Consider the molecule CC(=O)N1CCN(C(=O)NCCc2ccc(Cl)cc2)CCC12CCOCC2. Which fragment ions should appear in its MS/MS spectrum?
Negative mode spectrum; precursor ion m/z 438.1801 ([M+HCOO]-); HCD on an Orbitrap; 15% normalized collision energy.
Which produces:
44.9977 100
211.1444 6
392.1750 13
438.1789 5
